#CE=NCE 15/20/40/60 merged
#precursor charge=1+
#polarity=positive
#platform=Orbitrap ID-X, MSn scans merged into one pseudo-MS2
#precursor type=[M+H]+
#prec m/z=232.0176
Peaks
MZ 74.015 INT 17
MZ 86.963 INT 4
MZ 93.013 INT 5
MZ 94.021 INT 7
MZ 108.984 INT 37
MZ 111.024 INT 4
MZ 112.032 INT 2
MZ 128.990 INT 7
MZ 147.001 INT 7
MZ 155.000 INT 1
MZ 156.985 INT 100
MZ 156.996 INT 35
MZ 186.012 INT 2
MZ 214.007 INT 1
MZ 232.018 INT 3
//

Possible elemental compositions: C9H7ClFNO3 (+2.1 ppm), C5H8F3N3S2 (-3.7 ppm), C5H6ClN7S (+4.0 ppm); 11 CHNOPSFCl formulas within 5 ppm
Neutral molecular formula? C9H7ClFNO3
Write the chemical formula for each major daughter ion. 156.985 C7H3ClFO+, 128.990 C6H3ClF+, 108.984 C6H2Cl+, 94.021 C6H3F+, 93.013 C6H2F+, 74.015 C6H2+
Anyone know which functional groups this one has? carboxylic acid, amide, benzene ring, aryl fluoride, aryl chloride
Propose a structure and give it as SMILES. O=C(O)CNC(=O)c1c(F)cccc1Cl
